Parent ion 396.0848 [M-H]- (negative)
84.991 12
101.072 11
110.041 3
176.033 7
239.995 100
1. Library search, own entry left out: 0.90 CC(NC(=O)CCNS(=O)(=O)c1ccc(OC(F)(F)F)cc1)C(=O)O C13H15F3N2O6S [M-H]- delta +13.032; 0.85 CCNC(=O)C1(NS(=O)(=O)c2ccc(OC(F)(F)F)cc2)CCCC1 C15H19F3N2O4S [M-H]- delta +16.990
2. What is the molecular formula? C14H18F3N3O5S
3. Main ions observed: 239.995 C7H5F3NO3S-, 101.072 C4H9N2O-, 84.991 CF3O-
4. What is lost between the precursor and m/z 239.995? C7H12N2O2
5. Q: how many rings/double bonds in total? 6
6. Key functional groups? amide, sulfonamide, benzene ring, trifluoromethyl
7. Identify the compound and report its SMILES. C(C(=O)NC)N(C)C(=O)CCNS(=O)(=O)c1ccc(OC(F)(F)F)cc1
8. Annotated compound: N-methyl-N-[(methylcarbamoyl)methyl]-3-[4-(trifluoromethoxy)benzenesulfonamido]propanamide
9. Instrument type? Bruker timsTOF Pro 2
10. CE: 40 eV
11. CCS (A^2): 183.4
